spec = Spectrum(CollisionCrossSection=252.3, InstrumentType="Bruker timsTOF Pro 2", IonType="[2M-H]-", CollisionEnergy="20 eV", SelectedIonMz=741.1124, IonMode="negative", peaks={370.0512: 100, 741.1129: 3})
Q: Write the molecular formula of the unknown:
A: C16H18ClNO5S
Q: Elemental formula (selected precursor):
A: C32H35Cl2N2O10S2-
